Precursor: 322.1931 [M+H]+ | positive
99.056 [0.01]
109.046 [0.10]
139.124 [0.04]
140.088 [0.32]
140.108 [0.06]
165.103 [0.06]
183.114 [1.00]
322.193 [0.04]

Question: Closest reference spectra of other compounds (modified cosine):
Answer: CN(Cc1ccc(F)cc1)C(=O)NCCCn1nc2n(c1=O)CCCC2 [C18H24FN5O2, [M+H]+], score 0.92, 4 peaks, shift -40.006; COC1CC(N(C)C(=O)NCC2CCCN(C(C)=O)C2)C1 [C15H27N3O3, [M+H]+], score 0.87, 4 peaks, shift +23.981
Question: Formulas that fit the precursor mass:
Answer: C19H28ClNO (-0.4 ppm), C17H24FN3O2 (+1.8 ppm), C17H27N3OS (-5.2 ppm), C20H23N3O (+5.3 ppm), C15H23F4N3 (+9.4 ppm); 16 CHNOPSFCl formulas within 10 ppm
Question: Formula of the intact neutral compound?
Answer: C17H24FN3O2
Question: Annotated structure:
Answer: c1(F)ccc(CN(C)C(=O)NCCN2CCCCCC2=O)cc1
Question: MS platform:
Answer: Bruker timsTOF Pro 2
Question: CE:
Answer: 20 eV
Question: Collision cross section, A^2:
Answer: 178.4
